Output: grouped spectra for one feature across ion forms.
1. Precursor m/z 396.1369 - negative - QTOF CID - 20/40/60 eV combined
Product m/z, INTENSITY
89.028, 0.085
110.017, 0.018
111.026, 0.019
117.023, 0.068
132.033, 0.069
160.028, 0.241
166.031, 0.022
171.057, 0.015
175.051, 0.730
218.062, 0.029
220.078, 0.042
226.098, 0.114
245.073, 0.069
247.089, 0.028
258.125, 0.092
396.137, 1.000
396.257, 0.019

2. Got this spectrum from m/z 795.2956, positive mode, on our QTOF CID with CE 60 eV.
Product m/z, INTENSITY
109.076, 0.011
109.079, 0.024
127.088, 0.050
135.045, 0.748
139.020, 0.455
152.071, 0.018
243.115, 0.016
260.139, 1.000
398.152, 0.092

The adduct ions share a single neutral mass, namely 397.1442 from 396.1369 as [M-H]-, 397.1442 from 795.2956 as [2M+H]+.
Question: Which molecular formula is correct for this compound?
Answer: C21H20FN3O4
Question: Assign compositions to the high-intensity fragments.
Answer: from the [2M+H]+ precursor, 260.139 C14H18N3O2+
Question: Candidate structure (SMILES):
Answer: COc1ccccc1-c1nc(C2CCN(C(=O)c3ccc(O)cc3F)CC2)no1
